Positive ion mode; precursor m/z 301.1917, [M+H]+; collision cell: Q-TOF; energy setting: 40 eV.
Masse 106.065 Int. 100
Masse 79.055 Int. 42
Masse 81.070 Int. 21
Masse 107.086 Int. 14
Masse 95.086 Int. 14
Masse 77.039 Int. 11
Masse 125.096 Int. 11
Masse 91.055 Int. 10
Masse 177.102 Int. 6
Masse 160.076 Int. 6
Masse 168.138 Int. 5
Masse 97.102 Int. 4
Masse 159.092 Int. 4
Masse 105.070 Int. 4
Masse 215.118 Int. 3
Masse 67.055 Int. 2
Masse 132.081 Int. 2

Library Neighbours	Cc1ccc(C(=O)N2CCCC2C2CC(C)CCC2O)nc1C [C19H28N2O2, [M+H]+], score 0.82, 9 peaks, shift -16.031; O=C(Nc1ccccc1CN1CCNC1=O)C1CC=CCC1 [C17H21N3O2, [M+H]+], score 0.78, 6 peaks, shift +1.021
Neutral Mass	300.1838
Formula	C18H24N2O2
Fragments	106.065 C7H8N+; 81.070 C6H9+; 79.055 C6H7+
Diagnostic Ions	77.039 = phenyl
Groups	lactam, secondary amine, benzene ring
Name	3-[(octahydro-1-benzofuran-4-yl)amino]-1-phenylpyrrolidin-2-one
Smiles	O=C1C(NC2CCCC3OCCC23)CCN1c1ccccc1
